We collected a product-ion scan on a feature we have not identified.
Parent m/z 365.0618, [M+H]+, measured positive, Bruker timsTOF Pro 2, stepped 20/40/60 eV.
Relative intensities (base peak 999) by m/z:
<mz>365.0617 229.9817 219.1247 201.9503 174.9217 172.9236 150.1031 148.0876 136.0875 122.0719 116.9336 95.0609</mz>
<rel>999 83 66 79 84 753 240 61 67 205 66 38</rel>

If [M+H]+ is correct, the neutral compound is 365.0618 - 1.0073 = 364.0545 Da.
The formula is C15H17BrN4O2 (+2.8 ppm, RDBE 9).
Interpretation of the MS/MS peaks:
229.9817 C8H9BrNO2+, loss of C7H9N3
219.1247 C11H15N4O+, loss of C4H3BrO
201.9503 C6H5BrNO2+, loss of C9H13N3
172.9236 C5H2BrO2+, loss of C10H16N4
150.1031 C8H12N3+, loss of C7H6BrNO2
148.0876 C8H10N3+, loss of C7H8BrNO2
136.0875 C7H10N3+, loss of C8H8BrNO2
122.0719 C6H8N3+, loss of C9H10BrNO2
116.9336 C3H2Br+, loss of C12H16N4O2
Our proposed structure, Cc1ccc(N2CCCN(C(=O)c3cc(Br)co3)CC2)nn1, matches the formula C15H17BrN4O2.
